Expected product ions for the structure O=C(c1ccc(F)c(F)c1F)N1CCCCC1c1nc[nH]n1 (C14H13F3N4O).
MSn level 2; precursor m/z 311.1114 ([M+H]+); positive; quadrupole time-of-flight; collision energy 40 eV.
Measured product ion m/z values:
Intense: 159.0057 [C7H2F3O+]
Moderate: 131.0107 [C6H2F3+] 136.0873 [C7H10N3+]
Faint: 108.0563
